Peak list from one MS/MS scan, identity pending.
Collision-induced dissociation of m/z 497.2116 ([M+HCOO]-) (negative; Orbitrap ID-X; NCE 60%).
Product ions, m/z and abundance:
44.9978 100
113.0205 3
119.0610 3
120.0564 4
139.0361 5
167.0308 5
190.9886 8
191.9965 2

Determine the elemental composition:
C24H26F2N6O
Substructure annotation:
amide, benzene ring, pyridine, piperazine, aryl fluoride
Identify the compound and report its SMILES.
c1(F)cc(CCC(=O)NC(C)c2cncc(N3CCN(c4ccccn4)CC3)n2)ccc1F
